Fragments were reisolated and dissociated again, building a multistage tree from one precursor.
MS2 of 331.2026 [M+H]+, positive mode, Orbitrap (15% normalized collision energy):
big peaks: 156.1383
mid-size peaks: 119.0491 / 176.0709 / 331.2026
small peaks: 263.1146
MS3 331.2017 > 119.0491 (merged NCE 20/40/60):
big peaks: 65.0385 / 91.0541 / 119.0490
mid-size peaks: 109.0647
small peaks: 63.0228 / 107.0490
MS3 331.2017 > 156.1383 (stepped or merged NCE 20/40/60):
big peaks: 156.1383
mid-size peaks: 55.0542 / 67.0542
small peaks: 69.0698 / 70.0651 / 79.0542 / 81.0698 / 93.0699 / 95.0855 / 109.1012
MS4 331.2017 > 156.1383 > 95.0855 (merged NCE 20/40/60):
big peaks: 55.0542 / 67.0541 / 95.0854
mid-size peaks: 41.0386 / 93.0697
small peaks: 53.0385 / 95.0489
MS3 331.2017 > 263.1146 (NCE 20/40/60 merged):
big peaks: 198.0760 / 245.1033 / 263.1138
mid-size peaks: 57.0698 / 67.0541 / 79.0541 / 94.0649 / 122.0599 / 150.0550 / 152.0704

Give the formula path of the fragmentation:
C19H27N2O3+ -(C11H20N2O2)-> C8H7O+
C19H27N2O3+ -(C10H9NO2)-> C9H18NO+ -(C2H7NO)-> C7H11+
Q: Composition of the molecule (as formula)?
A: C19H26N2O3
Q: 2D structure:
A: Cc1ccccc1C(=O)NCC(=O)N1CCC(C2CCOCC2)C1
